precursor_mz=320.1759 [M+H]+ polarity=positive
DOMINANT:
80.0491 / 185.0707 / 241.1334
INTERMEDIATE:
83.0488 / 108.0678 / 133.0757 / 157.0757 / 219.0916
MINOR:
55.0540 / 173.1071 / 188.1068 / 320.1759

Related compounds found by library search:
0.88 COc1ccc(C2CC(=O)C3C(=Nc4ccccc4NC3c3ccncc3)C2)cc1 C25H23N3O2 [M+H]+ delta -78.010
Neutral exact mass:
319.1685
Elemental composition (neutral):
C20H21N3O
Number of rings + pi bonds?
12
What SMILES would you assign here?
CC1(C)CC(=O)C2=C(C1)Nc1ccccc1NC2c1ccccn1
MS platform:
Orbitrap ID-X
Energy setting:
NCE 60
